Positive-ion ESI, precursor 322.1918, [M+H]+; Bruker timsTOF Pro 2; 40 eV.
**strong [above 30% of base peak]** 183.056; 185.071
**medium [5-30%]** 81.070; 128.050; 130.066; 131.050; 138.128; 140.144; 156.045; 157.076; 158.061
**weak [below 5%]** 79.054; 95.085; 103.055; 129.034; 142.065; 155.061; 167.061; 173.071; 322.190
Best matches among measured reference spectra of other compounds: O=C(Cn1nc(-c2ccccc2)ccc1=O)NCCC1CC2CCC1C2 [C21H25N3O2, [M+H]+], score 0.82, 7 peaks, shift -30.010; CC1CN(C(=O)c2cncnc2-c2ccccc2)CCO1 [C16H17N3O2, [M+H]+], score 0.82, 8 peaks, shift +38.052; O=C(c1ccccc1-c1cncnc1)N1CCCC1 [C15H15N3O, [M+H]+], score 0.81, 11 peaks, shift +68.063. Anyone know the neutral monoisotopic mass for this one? 321.1841. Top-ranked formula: C20H23N3O. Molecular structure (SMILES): O=C(c1ccccc1-c1cncnc1)N1CCC2(CCCCC2)C1.
